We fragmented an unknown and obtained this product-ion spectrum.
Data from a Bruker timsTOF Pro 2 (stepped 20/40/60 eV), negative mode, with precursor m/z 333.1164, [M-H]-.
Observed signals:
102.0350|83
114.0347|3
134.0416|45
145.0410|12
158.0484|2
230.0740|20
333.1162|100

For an [M-H]- ion, the uncharged species has mass 333.1164 + 1.0073 = 334.1237 Da.
Got 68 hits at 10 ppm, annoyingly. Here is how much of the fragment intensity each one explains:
C16H16F2N4O2 -1.4 ppm, 100%
C19H15FN4O +2.1 ppm, 100%
C12H23N4O3PS +2.5 ppm, 100%
C17H20FN2O2P -2.9 ppm, 100%
C9H13F3N10O +3.3 ppm, 100%
Fragment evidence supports C19H15FN4O and C16H16F2N4O2 equally; accepted formula C19H15FN4O at +2.1 ppm with RDBE 14.
Here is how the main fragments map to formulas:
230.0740 C12H9FN3O-, loss of C7H5N
145.0410 C8H5N2O-, loss of C11H9FN2
114.0347 C8H4N-, loss of C11H10FN3O
102.0350 C7H4N-, loss of C12H10FN3O
Conclusion: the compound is N#Cc1ccc(C(=O)NCCc2ccn(-c3ccc(F)cc3)n2)cc1, formula C19H15FN4O.
